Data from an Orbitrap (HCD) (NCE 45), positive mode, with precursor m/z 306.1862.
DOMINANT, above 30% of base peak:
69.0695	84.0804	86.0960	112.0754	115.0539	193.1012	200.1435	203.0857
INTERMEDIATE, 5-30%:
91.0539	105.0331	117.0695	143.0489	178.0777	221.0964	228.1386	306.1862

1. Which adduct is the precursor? [M+H]+
2. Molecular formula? C21H23NO
3. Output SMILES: C1CCCCN1C(=O)C1CC1(c1ccccc1)c1ccccc1
